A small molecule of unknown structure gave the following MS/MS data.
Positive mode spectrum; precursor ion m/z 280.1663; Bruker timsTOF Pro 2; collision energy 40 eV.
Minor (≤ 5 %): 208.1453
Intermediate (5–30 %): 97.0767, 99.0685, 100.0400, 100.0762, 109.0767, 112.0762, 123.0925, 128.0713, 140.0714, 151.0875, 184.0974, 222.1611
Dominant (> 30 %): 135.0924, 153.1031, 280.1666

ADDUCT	[M+H]+
NEUTRAL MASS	279.1583
PRECURSOR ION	C14H22N3O3+
FRAGMENTS	153.1031 C8H13N2O+, 135.0924 C8H11N2+, 128.0713 C6H10NO2+, 112.0762 C6H10NO+, 109.0767 C6H9N2+, 100.0762 C5H10NO+, 100.0400 C4H6NO2+, 99.0685 C5H9NO+
FORMULA	C14H21N3O3
GROUPS	lactone; tertiary amine; morpholine; pyrazole
SMILES	Cc1cc(C)n(CC2CN(C3CCOC3=O)CCO2)n1
NAME	3-{2-[(3,5-dimethyl-1H-pyrazol-1-yl)methyl]morpholin-4-yl}oxolan-2-one
